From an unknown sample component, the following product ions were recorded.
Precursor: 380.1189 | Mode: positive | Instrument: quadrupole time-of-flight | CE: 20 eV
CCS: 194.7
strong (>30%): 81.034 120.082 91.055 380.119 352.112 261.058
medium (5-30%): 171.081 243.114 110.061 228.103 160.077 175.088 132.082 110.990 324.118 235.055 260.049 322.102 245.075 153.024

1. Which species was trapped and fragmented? [M+H]+
2. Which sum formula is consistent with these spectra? C19H17N5O2S
3. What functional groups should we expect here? amide, benzene ring, furan, thiophene
4. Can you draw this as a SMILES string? C(C(=O)N(Cc1ccccc1)Cc1ccco1)n1nnc(-c2cccs2)n1
